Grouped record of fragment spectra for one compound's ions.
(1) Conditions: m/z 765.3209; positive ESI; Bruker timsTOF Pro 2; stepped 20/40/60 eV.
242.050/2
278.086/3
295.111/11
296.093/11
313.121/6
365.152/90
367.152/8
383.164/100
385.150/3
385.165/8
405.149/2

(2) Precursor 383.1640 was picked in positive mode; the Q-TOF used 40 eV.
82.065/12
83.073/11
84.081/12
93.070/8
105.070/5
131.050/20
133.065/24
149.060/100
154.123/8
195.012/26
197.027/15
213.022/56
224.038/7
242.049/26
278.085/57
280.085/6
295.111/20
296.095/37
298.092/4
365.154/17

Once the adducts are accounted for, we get 382.1568 from 765.3209 as [2M+H]+, 382.1567 from 383.1640 as [M+H]+.
formula: C18H26N2O5S
fragments: from the [M+H]+ precursor, 296.095 C14H18NO4S+; 278.085 C14H16NO3S+; 242.049 C10H12NO4S+; 213.022 C9H9O4S+; 149.060 C9H9O2+
smiles: Cc1ccc(S(=O)(=O)N2CCCC(NC(=O)C(C)C)C2)c(C)c1C(=O)O
